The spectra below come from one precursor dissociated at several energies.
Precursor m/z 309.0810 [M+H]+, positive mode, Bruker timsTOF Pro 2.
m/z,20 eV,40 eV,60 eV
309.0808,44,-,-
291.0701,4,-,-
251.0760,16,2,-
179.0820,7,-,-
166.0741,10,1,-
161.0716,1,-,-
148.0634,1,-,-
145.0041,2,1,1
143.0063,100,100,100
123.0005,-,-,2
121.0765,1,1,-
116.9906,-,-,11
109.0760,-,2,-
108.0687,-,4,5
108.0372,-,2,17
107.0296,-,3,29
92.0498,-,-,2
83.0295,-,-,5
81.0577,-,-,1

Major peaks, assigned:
251.0760 C13H13ClFN2+, 143.0063 C7H5ClF+, 108.0372 C7H5F+, 107.0296 C7H4F+
Suggest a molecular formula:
C15H14ClFN2O2
Connectivity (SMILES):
O=C(CO)Nc1cccc(NCc2ccc(Cl)c(F)c2)c1
What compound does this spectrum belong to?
N-(3-{[(4-chloro-3-fluorophenyl)methyl]amino}phenyl)-2-hydroxyacetamide
